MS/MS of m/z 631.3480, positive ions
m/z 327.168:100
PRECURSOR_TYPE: [2M+Na]+. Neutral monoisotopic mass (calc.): 304.1787. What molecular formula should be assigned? C17H24N2O3. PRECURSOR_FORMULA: C34H48N4NaO6+. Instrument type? Bruker timsTOF Pro 2. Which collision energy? 40 eV. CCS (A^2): 239.6.
